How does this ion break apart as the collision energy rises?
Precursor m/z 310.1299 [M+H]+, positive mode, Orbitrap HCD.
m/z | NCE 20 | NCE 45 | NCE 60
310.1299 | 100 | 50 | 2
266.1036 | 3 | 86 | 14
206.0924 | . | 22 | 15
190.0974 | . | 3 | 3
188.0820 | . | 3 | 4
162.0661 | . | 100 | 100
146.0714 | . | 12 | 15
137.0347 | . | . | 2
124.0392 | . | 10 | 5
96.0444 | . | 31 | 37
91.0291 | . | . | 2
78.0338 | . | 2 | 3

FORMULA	C16H15N5O2
SMILES	c1ccc(-c2nc(-c3ccnc(N4CCOCC4)c3)no2)nc1
NAME	4-{4-[5-(PYRIDIN-2-YL)-1,2,4-OXADIAZOL-3-YL]PYRIDIN-2-YL}MORPHOLINE
